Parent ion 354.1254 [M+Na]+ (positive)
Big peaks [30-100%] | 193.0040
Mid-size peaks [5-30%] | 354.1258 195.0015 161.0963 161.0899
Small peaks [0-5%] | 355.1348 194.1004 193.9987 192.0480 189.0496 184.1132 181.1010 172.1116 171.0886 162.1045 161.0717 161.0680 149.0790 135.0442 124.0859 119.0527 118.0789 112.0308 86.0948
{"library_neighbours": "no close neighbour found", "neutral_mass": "331.1354", "candidate_formulas": "C17H21N3O2S (+2.2 ppm), C14H19F2N3O4 (+5.5 ppm), C11H21ClF3N5O (-7.5 ppm), C14H17N7O3 (-9.4 ppm); 54 CHNOPSFCl formulas within 10 ppm", "formula": "C17H21N3O2S", "smiles": "COCc1csc(NC(=O)N2CCC(Cc3ccccc3)C2)n1", "instrument": "Bruker timsTOF Pro 2", "collision_energy": "40 eV", "ccs": "188.2"}
